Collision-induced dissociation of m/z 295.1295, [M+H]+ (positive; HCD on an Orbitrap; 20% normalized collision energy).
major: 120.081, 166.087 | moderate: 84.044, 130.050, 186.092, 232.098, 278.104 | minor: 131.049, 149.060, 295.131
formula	C14H18N2O5
neutral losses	C5H7NO3 (pyroglutamic acid) to 166.087
class	Amino acids, peptides, and analogues
np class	Amino acids and Peptides / Small peptides / Dipeptides
groups	carboxylic acid; amide; primary amine; benzene ring
smiles	NC(CCC(=O)NC(Cc1ccccc1)C(=O)O)C(=O)O
name	H-gamma-glu-phe-oh
main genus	Allium
